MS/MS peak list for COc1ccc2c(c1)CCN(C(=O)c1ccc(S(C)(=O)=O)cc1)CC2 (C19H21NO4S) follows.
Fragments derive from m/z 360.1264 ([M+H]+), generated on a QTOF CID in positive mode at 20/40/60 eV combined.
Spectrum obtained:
[183.0119,100] | [360.1275,84] | [121.0290,62] | [93.0341,14] | [176.1079,5] | [92.0261,4] | [120.0214,3] | [104.0262,3]
